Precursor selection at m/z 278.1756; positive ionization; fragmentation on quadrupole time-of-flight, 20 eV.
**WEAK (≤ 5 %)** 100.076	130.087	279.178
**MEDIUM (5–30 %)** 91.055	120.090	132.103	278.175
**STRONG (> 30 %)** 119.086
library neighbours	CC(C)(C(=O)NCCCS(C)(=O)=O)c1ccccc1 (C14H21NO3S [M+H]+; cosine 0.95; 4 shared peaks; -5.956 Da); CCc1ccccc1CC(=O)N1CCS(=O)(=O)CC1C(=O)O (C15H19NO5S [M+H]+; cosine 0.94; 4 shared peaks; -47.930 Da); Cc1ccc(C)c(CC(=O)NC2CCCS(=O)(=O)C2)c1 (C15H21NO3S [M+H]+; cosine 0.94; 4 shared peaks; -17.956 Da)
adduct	[M+H]+
neutral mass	277.1678
candidate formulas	C16H23NO3 (+1.9 ppm), C13H24FNO4 (-2.2 ppm), C9H20FN7O2 (+7.5 ppm); 8 CHNOPSFCl formulas within 10 ppm
formula	C16H23NO3
fragments	132.103 C6H14NO2+, 119.086 C9H11+
name	1-[(3R,4S)-3,4-dimethoxypyrrolidin-1-yl]-2-methyl-2-phenylpropan-1-one
smiles	COC1CN(C(=O)C(C)(C)c2ccccc2)CC1OC
